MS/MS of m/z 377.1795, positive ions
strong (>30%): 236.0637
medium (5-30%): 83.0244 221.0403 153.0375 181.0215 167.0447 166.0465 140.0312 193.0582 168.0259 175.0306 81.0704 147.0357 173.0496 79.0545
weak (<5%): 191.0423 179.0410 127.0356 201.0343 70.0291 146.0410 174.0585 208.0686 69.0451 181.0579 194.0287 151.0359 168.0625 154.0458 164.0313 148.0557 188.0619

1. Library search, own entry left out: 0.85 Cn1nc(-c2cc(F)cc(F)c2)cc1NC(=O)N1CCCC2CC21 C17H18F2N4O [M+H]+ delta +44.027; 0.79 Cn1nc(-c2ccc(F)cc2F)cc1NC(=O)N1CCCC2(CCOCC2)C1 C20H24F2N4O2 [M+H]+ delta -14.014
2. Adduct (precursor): [M+H]+
3. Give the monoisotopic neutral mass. 376.1711
4. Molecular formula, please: C19H22F2N4O2
5. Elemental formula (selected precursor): C19H23F2N4O2+
6. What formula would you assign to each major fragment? 236.0637 C11H8F2N3O+, 193.0582 C10H7F2N2+, 83.0244 C3H3N2O+
7. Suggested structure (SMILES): Cn1nc(-c2ccc(F)cc2F)cc1NC(=O)N1CCOCC2(CCC2)C1
8. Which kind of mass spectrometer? Bruker timsTOF Pro 2
9. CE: 60 eV
10. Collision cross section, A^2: 192.2
